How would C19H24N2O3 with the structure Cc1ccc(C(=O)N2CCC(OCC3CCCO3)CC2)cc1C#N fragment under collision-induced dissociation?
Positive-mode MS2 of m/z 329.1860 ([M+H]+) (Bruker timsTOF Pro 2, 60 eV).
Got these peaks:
[
(89.0391 0.39);
(116.0502 1.00);
(144.0450 0.77)
]
Collision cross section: 181.0
